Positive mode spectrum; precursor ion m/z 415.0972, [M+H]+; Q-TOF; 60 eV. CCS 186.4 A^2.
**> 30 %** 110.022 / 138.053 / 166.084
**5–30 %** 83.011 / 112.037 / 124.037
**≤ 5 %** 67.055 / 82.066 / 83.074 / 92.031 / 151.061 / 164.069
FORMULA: C15H21F3N2O4S2
SMILES: C(N1CCCC(Nc2ccc(S(C)(=O)=O)cc2S(C)(=O)=O)C1)C(F)(F)F
NAME: N-(2,4-dimethanesulfonylphenyl)-1-(2,2,2-trifluoroethyl)piperidin-3-amine
